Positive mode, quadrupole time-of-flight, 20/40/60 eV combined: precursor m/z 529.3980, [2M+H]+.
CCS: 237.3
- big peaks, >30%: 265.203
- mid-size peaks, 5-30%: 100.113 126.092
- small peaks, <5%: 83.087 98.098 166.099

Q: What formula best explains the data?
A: C14H24N4O
Q: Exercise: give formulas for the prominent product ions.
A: 265.203 C14H25N4O+, 126.092 C7H12NO+, 100.113 C6H14N+
Q: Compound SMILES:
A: c1n[nH]c(C)c1CCCNC(=O)N1CCCCC1C
